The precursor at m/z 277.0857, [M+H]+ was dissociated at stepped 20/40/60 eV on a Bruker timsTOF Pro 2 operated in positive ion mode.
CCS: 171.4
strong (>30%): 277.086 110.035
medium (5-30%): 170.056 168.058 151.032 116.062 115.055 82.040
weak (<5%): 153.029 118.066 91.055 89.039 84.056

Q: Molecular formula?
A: C13H13ClN4O
Q: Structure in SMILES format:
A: c1c(Cl)cccc1C1(NC(=O)Nc2cn[nH]c2)CC1
